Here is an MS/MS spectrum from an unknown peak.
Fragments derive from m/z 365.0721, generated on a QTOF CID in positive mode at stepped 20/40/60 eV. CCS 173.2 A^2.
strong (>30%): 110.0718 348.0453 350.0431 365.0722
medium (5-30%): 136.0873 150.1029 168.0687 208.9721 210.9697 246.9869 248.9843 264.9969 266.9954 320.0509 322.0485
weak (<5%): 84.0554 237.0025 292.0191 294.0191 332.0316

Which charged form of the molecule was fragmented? [M+H]+
Formula: C14H17BrN6O
Moieties: amide, aniline nitrogen, pyridine, piperidine, aryl bromide
Identified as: 5-bromo-3-[3-(4-methyl-4H-1,2,4-triazol-3-yl)piperidin-1-yl]pyridine-2-carboxamide
SMILES: Cn1cnnc1C1CCCN(c2cc(Br)cnc2C(N)=O)C1
